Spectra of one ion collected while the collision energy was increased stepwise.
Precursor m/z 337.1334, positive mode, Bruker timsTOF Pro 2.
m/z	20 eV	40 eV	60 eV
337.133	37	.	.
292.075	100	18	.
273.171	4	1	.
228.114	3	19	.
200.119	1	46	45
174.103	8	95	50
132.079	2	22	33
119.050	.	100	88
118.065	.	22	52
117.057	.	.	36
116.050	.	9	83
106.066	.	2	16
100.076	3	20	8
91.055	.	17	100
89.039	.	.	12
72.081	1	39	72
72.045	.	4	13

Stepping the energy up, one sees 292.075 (C13H14N3O3S+) lose its lead to 91.055 (C7H7+).
Question: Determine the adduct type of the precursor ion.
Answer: [M+H]+
Question: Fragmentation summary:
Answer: 292.075 C13H14N3O3S+; 174.103 C10H12N3+; 100.076 C5H10NO+; 91.055 C7H7+; 89.039 C7H5+; 72.081 C4H10N+; 72.045 C3H6NO+
Question: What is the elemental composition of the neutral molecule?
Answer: C15H20N4O3S
Question: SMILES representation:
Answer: Cc1ccccc1-c1nnc(S(=O)(=O)C(C)C(=O)N(C)C)n1C
